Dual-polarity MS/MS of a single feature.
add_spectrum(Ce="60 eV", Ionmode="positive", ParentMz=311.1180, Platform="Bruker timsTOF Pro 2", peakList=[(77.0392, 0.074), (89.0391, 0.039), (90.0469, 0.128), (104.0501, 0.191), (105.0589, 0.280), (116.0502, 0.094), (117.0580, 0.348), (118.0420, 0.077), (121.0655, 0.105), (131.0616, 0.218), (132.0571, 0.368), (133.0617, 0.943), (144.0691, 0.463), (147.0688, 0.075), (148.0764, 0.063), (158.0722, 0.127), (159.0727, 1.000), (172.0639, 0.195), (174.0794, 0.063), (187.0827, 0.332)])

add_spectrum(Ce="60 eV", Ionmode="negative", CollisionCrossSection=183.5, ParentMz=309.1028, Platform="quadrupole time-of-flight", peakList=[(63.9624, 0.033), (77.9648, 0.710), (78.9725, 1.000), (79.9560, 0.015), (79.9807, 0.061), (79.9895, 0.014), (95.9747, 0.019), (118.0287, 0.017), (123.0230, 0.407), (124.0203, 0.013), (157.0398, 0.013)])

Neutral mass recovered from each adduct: 310.1107 from 311.1180 as [M+H]+; 310.1101 from 309.1028 as [M-H]-.
Question: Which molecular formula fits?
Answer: C13H18N4O3S
Question: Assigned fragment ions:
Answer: from the [M+H]+ precursor, 172.0639 C10H8N2O+; 158.0722 C9H8N3+; 144.0691 C9H8N2+; 131.0616 C8H7N2+; 90.0469 C7H6+
Question: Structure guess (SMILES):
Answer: COc1ccc(-c2c[nH]c(CNS(=O)(=O)N(C)C)n2)cc1
